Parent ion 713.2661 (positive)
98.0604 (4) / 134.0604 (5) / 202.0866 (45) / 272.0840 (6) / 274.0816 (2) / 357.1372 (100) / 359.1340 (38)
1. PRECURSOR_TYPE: [2M+H]+
2. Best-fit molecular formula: C20H21ClN2O2
3. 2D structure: O=C(NCCc1cccc(Cl)c1)c1ccc(CN2CCCC2=O)cc1
4. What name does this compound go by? N-[2-(3-chlorophenyl)ethyl]-4-[(2-oxopyrrolidin-1-yl)methyl]benzamide
5. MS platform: Bruker timsTOF Pro 2
6. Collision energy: 20/40/60 eV combined
7. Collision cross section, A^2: 256.2
